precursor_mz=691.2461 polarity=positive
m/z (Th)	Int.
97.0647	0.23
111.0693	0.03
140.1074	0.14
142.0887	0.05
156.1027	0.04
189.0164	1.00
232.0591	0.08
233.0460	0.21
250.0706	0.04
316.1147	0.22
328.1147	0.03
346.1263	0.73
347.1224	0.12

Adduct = [2M+H]+
Formula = C16H18F3NO4
Smiles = O=C(c1ccccc1OC(F)(F)F)N1CCOC2(CCOCC2)C1
Instrument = Bruker timsTOF Pro 2
Collision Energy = 60 eV
Ccs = 240.2
